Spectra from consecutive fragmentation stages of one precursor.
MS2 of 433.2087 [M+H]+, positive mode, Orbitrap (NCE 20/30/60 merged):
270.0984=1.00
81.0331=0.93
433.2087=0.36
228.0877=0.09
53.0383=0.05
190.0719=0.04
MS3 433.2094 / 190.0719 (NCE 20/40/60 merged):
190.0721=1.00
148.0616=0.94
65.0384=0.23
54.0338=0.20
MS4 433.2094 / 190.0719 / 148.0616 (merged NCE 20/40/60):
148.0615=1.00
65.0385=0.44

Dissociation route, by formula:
C22H25N8O2+, minus C14H17N3O gives C8H8N5O+, minus C2H2O gives C6H6N5+
Q: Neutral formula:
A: C22H24N8O2
Q: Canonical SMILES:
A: O=C(CCc1nnc2ccc(NCc3ccco3)nn12)N1CCN(c2ccccn2)CC1
